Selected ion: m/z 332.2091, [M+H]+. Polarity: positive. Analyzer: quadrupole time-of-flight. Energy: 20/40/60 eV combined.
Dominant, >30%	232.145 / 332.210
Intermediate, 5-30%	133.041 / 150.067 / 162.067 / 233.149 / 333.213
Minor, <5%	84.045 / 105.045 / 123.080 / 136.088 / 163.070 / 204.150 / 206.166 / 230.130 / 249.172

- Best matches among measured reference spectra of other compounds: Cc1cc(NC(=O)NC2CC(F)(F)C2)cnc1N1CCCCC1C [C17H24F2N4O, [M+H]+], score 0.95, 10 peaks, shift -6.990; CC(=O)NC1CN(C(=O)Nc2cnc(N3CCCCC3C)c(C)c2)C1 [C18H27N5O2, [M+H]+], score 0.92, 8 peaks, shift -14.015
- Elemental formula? C17H25N5O2
- Inferred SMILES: Cc1cc(NC(=O)NC2CNC(=O)C2)cnc1N1CCCCC1C
- Which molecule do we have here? 1-[5-methyl-6-(2-methylpiperidin-1-yl)pyridin-3-yl]-3-(5-oxopyrrolidin-3-yl)urea
